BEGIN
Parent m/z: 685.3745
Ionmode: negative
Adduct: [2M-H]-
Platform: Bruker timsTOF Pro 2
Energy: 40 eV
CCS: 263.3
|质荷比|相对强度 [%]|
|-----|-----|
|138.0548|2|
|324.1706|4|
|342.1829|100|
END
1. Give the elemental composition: C19H25N3O3
2. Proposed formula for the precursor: C38H49N6O6-
3. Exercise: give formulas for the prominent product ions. 342.1829 C19H24N3O3-, 324.1706 C19H22N3O2-
4. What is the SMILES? CCC(C)C(NC(=O)C1CCC(C(=O)O)C1)c1nc2ccccc2[nH]1
